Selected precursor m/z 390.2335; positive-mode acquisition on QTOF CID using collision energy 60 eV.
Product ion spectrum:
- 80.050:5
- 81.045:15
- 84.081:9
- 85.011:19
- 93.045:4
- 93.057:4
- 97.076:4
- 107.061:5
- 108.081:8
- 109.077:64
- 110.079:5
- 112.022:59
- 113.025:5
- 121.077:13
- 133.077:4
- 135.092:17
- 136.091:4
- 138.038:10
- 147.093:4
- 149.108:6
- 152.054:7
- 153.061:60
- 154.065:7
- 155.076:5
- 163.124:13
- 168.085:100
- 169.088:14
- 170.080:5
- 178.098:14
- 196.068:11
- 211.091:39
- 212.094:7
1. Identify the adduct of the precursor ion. [M+H]+
2. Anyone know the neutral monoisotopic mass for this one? 389.2249
3. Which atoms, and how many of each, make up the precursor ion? C20H32N5OS+
4. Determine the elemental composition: C20H31N5OS
5. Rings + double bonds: 8
6. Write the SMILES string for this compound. CC(C)(C)c1nc(CCNC(=O)N2CCC(c3cnn(CC)c3)CC2)cs1
